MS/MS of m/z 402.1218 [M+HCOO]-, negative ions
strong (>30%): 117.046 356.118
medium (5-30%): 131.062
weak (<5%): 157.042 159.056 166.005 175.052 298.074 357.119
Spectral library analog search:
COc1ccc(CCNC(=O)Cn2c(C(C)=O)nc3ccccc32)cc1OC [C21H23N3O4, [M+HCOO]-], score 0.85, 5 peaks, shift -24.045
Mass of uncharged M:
357.1244
Elemental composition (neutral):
C19H20ClN3O2
Label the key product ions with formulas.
356.118 C19H19ClN3O2-; 298.074 C16H13ClN3O-; 159.056 C9H7N2O-; 131.062 C8H7N2-; 117.046 C7H5N2-
Which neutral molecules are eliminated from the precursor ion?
CH2O2 (formic acid from the adduct) to 356.118
Q: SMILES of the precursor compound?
O=C(Cn1cnc2ccccc21)N(CCCO)Cc1cccc(Cl)c1
Compound:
2-(1H-1,3-benzodiazol-1-yl)-N-[(3-chlorophenyl)methyl]-N-(3-hydroxypropyl)acetamide
Instrument:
Bruker timsTOF Pro 2
Energy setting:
stepped 20/40/60 eV
CCS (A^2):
195.4
